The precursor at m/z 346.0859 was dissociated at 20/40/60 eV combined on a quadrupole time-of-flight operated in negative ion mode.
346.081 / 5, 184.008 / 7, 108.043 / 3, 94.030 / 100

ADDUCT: [M-H]-
NEUTRAL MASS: 347.0940
CANDIDATE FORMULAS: C15H19ClFNO5 (-1.2 ppm), C16H17N3O4S (-2.3 ppm), C13H18ClF4NO3 (+5.9 ppm), C11H17N5O6S (+9.3 ppm), C9H19F2N5O3S2 (+9.9 ppm); 88 CHNOPSFCl formulas within 10 ppm
FORMULA: C16H17N3O4S
FRAGMENTS: 184.008 C7H6NO3S-; 94.030 C5H4NO-
GROUPS: amide; sulfonamide; benzene ring; pyridine; pyrrolidine
SMILES: NC(=O)c1cccc(S(=O)(=O)N2CCC(Oc3cccnc3)C2)c1
